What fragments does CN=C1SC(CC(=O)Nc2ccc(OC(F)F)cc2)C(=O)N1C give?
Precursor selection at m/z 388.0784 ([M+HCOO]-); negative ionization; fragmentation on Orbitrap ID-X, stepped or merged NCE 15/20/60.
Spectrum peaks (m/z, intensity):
intense (> 30 %): 103.033 [C3H7N2S-] 272.019 342.072 [C14H14F2N3O3S-]
moderate (5–30 %): 84.045 [C4H6NO-] 107.037 158.041
